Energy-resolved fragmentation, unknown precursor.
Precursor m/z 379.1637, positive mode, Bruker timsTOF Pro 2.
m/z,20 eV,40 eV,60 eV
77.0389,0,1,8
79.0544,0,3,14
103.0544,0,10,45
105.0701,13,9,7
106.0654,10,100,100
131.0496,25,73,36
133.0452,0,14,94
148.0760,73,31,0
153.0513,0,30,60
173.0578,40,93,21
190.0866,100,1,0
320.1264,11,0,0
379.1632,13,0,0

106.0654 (C7H8N+) becomes the base peak at high energy, while 190.0866 (C11H12NO2+) holds that role at low energy.
Question: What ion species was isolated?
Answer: [M+H]+
Question: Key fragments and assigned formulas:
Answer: 320.1264 C18H17F3NO+, 190.0866 C11H12NO2+, 173.0578 C9H8F3+, 153.0513 C9H7F2+, 148.0760 C9H10NO+, 133.0452 C9H6F+, 131.0496 C9H7O+, 106.0654 C7H8N+
Question: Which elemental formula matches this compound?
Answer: C20H21F3N2O2
Question: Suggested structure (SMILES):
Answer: CC(=O)NC(CC(=O)NC(C)c1cccc(C(F)(F)F)c1)c1ccccc1
